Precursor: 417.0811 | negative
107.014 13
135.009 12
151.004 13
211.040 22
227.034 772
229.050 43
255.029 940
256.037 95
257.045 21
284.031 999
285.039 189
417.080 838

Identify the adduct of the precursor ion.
[M-H]-
Elemental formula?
C20H18O10
Precursor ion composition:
C20H17O10-
Assign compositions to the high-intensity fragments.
285.039 C15H9O6-; 284.031 C15H8O6-; 256.037 C14H8O5-; 255.029 C14H7O5-
Assign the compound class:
Flavonoid glycosides
SMILES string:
O=c1c(OC2OCC(O)C(O)C2O)c(-c2ccc(O)cc2)oc2cc(O)cc(O)c12
Natural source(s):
Rosa gallica, Rosa chinensis
MS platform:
Orbitrap ID-X
Which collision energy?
NCE 20/45/60 merged
